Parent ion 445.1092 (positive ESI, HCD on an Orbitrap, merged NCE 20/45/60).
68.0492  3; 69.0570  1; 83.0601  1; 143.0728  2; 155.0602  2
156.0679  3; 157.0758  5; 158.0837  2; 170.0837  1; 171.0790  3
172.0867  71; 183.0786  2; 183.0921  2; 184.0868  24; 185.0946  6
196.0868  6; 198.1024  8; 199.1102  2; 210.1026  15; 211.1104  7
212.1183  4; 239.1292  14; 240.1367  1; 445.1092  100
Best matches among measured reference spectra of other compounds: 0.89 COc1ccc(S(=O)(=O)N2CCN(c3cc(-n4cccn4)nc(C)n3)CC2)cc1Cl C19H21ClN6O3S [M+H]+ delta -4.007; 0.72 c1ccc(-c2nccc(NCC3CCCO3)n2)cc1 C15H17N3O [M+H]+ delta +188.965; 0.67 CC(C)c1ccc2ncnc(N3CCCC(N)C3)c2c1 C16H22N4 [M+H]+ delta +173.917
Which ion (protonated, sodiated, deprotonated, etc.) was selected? [M+H]+
What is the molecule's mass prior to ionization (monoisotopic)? 444.1023
Give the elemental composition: C21H21ClN4O3S
Precursor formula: C21H22ClN4O3S+
Major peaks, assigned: 239.1292 C14H15N4+, 210.1026 C13H12N3+, 198.1024 C12H12N3+, 184.0868 C11H10N3+, 172.0867 C10H10N3+
Which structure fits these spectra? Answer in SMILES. COc1ccc(Cl)cc1S(=O)(=O)N1CCN(c2ccc(-c3ccccc3)nn2)CC1
